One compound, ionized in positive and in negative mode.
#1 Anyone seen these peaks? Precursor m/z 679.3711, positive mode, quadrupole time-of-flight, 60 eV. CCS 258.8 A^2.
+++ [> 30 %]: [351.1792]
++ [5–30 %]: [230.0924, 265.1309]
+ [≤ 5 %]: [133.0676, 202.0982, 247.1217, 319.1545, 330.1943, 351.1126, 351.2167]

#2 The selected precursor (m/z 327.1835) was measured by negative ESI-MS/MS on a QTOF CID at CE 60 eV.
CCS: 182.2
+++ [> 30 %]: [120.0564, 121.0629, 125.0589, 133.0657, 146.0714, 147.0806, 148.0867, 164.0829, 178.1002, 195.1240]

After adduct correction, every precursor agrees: 328.1909 from 679.3711 as [2M+Na]+; 328.1908 from 327.1835 as [M-H]-.
formula: C18H24N4O2
fragments: from the [2M+Na]+ precursor, 351.1792 C18H24N4NaO2+
smiles: COCc1n[nH]c(C2CCCCN2C(=O)c2cc(C)ccc2C)n1
